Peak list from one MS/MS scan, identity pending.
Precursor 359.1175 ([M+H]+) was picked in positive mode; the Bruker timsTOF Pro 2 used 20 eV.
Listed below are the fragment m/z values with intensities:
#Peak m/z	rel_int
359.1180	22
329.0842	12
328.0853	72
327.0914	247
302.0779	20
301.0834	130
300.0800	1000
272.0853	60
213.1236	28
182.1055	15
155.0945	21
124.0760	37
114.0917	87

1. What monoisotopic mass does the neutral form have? 358.1096
2. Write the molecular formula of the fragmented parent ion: C16H21ClFN2O4+
3. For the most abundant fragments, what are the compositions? 327.0914 C15H17ClFN2O3+; 300.0800 C14H16ClFNO3+; 114.0917 C6H12NO+
4. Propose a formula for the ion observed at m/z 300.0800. C14H16ClFNO3+
5. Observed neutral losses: CH4O (methanol) to 327.0914
6. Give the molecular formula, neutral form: C16H20ClFN2O4
7. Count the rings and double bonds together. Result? 7
8. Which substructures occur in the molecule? amide; methoxy; benzene ring; pyrrolidine; aryl fluoride; aryl chloride
9. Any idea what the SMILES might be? CNC(=O)C1(COC)CCCN1C(=O)COc1ccc(F)cc1Cl
